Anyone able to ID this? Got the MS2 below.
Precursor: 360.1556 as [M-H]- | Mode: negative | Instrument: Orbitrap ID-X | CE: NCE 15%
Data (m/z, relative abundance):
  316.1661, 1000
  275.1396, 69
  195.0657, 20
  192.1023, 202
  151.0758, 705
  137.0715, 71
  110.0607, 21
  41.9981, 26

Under [M-H]-, neutral M equals 360.1556 + 1.0073 = 361.1629 Da.
Filtering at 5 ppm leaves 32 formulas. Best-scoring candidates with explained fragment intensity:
C18H23N3O5 -2.5 ppm, 100%
C17H29FNO2PS -3.3 ppm, 96%
C11H23N9O3S -4.4 ppm, 99%
Assigned: C18H23N3O5; ppm error -2.5; rings + double bonds 9.
Top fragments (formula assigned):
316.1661 C17H22N3O3-, loss of carbon dioxide (CO2)
192.1023 C11H14NO2-, loss of C7H8N2O3
151.0758 C9H11O2-, loss of C9H11N3O3
137.0715 C7H9N2O-, loss of C11H13NO4
Q: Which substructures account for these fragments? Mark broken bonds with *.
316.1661 *C(c1cc(OC)cc(OC)c1)N1CCCC(c2nc(C)no2)C1
151.0758 *C(*)c1cc(OC)cc(OC)c1
Spectrum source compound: COc1cc(OC)cc(C(C(=O)O)N2CCCC(c3nc(C)no3)C2)c1, C18H23N3O5.
